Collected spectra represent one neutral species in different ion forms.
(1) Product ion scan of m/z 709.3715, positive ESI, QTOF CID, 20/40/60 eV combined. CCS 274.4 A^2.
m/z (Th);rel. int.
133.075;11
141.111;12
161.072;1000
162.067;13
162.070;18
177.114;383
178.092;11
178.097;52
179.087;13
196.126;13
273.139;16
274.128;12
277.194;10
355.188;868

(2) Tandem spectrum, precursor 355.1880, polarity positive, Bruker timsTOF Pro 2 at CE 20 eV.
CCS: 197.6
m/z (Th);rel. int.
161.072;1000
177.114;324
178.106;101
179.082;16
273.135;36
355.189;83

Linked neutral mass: 354.1821 from 709.3715 as [2M+H]+, 354.1807 from 355.1880 as [M+H]+
From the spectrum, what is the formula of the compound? C18H22N6O2
Annotated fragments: from the [2M+H]+ precursor, 355.188 C18H23N6O2+, 178.097 C9H12N3O+, 177.114 C9H13N4+, 161.072 C9H9N2O+
Structural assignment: Cn1cc(C2NC(=O)CCC2NC(=O)c2ccc(NC3CC3)nc2)cn1
